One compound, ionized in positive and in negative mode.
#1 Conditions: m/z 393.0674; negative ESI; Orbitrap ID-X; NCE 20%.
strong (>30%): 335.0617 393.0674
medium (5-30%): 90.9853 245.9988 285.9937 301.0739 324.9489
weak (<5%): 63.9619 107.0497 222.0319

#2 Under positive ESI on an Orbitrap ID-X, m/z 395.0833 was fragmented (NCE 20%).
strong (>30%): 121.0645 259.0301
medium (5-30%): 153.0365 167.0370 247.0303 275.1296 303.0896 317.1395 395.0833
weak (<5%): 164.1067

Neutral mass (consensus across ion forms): 394.0747 from 393.0674 as [M-H]-; 394.0760 from 395.0833 as [M+H]+
Q: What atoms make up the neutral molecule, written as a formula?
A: C18H19ClN2O4S
Q: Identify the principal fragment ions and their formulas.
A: from the [M-H]- precursor, 335.0617 C16H16ClN2O2S-, 301.0739 C16H14ClN2O2-, 285.9937 C11H9ClNO4S-, 222.0319 C11H9ClNO2-, 90.9853 C2H3O2S-
Q: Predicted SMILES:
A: Cc1cccc(OCC(=O)Nc2ccc(Cl)c(N3CCCS3(=O)=O)c2)c1
